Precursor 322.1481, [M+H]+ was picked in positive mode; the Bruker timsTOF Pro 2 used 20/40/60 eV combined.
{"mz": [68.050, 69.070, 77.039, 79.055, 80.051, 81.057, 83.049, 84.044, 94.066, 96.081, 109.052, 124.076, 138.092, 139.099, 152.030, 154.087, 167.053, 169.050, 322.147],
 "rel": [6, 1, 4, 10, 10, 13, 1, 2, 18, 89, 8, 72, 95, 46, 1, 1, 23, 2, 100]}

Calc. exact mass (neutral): 321.1399
Which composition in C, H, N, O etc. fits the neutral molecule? C17H23NO3S
Rings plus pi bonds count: 7
Structure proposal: CC(C)c1ccc(S(=O)(=O)Cc2ncc(C(C)(C)C)o2)cc1
